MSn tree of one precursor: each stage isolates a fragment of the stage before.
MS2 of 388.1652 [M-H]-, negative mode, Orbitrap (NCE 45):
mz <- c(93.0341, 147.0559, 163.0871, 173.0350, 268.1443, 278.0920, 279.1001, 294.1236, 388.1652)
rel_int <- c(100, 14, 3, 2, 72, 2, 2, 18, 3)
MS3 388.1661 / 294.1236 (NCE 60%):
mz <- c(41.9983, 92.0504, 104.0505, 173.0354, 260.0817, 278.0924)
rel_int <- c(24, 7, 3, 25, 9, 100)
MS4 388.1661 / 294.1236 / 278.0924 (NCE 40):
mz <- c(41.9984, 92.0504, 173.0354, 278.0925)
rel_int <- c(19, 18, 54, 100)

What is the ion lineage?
C23H22N3O3-, minus C6H6O gives C17H16N3O2-, minus CH4 gives C16H12N3O2-
Formula	C23H23N3O3
Smiles	c1ccc(C(=O)Nc2ccc(C)c(NC(=O)c3ccc(O)cc3)c2)cc1N(C)C
